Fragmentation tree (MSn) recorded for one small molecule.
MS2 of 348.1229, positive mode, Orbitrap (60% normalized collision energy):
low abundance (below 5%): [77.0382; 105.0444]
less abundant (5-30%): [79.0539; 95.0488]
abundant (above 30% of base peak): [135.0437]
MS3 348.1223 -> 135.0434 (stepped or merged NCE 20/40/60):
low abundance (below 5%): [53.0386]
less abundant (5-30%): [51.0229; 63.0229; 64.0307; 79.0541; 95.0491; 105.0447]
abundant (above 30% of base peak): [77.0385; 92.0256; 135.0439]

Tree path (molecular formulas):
C21H18NO4+ -(C13H11NO2)-> C8H7O2+
Adduct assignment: [M+H]+
From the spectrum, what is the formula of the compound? C21H17NO4
2D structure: COc1ccccc1C(=O)Nc1ccc2c(c1)COc1ccccc1O2
